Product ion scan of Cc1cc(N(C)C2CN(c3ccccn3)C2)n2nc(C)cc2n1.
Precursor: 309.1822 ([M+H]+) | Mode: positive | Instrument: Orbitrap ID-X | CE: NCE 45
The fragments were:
ms2:
  309.183: 6
  215.130: 30
  188.118: 8
  177.114: 19
  174.103: 6
  162.103: 20
  135.092: 8
  133.076: 100
  131.060: 9
  123.055: 6
  105.045: 15
  96.044: 26
